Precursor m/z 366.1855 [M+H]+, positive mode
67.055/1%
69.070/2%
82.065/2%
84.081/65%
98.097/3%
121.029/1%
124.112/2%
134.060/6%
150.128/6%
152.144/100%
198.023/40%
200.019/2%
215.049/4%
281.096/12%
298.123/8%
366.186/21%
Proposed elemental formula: C18H27N3O3S
Identify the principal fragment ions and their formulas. 298.123 C13H20N3O3S+; 281.096 C13H17N2O3S+; 198.023 C8H8NO3S+; 152.144 C10H18N+; 84.081 C5H10N+
Are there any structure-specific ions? 84.081 = tetrahydropyridinium (piperidine type)
Detected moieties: amide; tertiary amine; sulfonamide; benzene ring; piperidine
Identify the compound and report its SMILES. CNS(=O)(=O)c1ccc(C(=O)NC2CCN(C3CCCC3)CC2)cc1
Structure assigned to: N-(1-cyclopentylpiperidin-4-yl)-4-(methylsulfamoyl)benzamide
Instrument: Bruker timsTOF Pro 2
Energy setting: 40 eV
Collision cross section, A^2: 195.5
